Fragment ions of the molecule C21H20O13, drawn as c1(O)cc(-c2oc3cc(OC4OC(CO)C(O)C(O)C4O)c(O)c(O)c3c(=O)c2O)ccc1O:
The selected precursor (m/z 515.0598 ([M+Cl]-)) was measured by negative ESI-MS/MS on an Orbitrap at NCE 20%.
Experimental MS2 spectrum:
mz: 317.0283 478.9997 479.0810
height: 185 22 999
ann: - - [C21H19O13-]
